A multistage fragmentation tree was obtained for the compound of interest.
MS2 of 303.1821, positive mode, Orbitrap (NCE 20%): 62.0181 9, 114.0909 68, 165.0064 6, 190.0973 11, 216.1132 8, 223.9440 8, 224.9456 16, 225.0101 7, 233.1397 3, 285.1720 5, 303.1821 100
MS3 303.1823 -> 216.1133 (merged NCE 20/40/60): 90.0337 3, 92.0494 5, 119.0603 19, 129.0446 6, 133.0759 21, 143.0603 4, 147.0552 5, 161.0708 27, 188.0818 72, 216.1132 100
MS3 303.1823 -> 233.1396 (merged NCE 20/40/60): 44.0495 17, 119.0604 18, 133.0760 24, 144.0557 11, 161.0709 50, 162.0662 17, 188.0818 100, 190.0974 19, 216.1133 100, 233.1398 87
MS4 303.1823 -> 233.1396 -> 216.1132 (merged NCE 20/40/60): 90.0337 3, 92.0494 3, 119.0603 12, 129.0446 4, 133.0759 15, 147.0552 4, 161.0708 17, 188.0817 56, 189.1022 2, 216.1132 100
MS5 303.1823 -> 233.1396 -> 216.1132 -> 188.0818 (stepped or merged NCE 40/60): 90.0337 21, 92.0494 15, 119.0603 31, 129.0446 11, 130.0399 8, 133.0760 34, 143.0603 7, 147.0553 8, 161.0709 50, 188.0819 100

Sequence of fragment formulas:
C16H23N4O2+ -(C4H9NO)-> C12H14N3O+
C16H23N4O2+ -(C4H6O)-> C12H17N4O+ -(H3N)-> C12H14N3O+ -(C2H4)-> C10H10N3O+
- which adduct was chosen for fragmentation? [M+H]+
- Molecular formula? C16H22N4O2
- Can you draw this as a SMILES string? CCn1c(=O)c(NCCNC(=O)C(C)C)nc2ccccc21
